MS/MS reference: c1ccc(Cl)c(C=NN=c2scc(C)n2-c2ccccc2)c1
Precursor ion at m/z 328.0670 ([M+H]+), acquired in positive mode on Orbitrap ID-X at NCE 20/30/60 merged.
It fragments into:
117.057   0.061; 130.065   0.053; 131.073   0.042; 189.048   1.000; 190.056   0.516; 191.064   0.049; 269.084   0.197; 328.067   0.443
